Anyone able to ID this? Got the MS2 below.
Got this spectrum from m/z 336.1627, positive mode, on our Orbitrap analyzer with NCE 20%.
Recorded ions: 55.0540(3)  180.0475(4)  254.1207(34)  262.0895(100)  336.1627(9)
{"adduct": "[M+H]+", "formula": "C18H25NO3S", "smiles": "c12sc(NC(=O)C3CCC3)c(C(=O)OCCCC)c1CCCC2"}
